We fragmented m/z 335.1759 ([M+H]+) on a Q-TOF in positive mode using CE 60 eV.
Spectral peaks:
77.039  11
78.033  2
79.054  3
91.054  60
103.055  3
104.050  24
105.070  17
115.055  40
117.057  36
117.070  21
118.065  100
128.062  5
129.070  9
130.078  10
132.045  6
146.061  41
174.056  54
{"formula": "C21H22N2O2", "smiles": "c12cc(C(=O)NCC3(c4ccccc4C)CC3)ccc1NC(=O)CC2", "name": "N-{[1-(2-methylphenyl)cyclopropyl]methyl}-2-oxo-1,2,3,4-tetrahydroquinoline-6-carboxamide"}
